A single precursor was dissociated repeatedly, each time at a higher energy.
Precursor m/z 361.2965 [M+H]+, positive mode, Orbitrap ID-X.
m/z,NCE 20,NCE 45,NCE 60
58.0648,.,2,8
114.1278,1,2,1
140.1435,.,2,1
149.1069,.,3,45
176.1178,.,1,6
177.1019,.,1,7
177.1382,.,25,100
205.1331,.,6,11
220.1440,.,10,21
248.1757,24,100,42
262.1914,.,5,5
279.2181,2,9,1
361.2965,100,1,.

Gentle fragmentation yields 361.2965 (C21H37N4O+) as the main ion, while stronger fragmentation makes 177.1382 (C11H17N2+) the main ion.
Q: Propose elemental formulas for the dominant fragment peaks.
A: 248.1757 C14H22N3O+; 220.1440 C12H18N3O+; 205.1331 C12H17N2O+; 177.1382 C11H17N2+; 149.1069 C9H13N2+
Q: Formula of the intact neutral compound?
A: C21H36N4O
Q: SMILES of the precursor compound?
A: CCN(CC)c1cc(CCC(=O)NCCN(C)C2CCCCC2)ccn1
